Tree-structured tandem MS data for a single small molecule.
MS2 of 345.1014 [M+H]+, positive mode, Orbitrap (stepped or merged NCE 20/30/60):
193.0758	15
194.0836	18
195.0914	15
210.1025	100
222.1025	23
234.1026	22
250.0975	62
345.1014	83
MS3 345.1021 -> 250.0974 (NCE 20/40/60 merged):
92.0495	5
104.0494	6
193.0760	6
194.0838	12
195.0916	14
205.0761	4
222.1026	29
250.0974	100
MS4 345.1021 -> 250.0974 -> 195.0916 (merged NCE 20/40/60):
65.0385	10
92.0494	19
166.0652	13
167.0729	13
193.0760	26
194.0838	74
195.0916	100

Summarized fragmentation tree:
C16H17N4O3S+ -(CH5NO2S)-> C15H12N3O+ -(C2HNO)-> C13H11N2+
Question: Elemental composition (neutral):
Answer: C16H16N4O3S
Question: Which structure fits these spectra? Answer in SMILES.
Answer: CNS(=O)(=O)CC(=O)Nc1ccc(-n2ncc3ccccc32)cc1
